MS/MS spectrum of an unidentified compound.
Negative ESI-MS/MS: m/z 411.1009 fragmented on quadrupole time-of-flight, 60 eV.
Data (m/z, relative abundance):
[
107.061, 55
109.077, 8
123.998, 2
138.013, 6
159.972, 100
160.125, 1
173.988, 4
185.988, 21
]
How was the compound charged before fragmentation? [M+HCOO]-
Which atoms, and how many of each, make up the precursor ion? C18H21Cl2N4O3-
Main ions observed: 185.988 C8H6Cl2N-, 173.988 C7H6Cl2N-, 159.972 C6H4Cl2N-, 138.013 C7H5ClN-, 109.077 C6H9N2-, 107.061 C6H7N2-
Chemical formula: C17H20Cl2N4O
double_bond_equivalents: 9
Groups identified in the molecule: aniline nitrogen, nitrile, urea, benzene ring, piperidine, pyrrolidine, aryl chloride
Suggested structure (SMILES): c1cc(Cl)cc(Cl)c1N1CCC(NC(=O)N2CCC(C#N)CC2)C1
